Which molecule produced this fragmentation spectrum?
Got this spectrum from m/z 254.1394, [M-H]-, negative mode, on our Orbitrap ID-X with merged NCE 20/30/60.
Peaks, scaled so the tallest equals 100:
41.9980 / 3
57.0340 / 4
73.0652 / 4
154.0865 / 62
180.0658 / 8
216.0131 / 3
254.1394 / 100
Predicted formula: C13H21NO4. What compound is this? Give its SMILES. CC(C)(C)OC(=O)N1CCC2(CC1)CC2C(=O)O.
